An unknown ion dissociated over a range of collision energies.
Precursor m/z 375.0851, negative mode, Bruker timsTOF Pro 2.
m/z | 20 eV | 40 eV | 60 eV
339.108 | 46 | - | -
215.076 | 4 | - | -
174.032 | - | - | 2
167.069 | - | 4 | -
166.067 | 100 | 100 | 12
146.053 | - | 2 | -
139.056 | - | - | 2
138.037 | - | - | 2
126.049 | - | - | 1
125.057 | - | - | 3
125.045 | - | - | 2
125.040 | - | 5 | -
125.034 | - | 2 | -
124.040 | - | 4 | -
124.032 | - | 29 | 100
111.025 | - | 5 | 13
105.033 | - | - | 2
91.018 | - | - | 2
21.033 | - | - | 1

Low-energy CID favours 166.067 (C9H9FNO-), whereas high-energy CID favours 124.032 (C5H3FN3-).
adduct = [M+Cl]-
formula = C15H15F3N4O2
smiles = Cn1ncc(NC(=O)N2CCOc3cccc(F)c3C2)c1C(F)F
